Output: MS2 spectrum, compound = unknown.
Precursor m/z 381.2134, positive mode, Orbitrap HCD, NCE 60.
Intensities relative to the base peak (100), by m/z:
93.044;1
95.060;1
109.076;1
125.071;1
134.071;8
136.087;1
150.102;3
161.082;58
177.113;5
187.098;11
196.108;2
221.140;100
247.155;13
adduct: [M+H]+
formula: C19H24N8O
name: 4-[6-methyl-2-(4-{pyrazolo[1,5-a]pyrimidin-5-yl}piperazin-1-yl)pyrimidin-4-yl]morpholine
smiles: Cc1cc(N2CCOCC2)nc(N2CCN(c3ccn4nccc4n3)CC2)n1
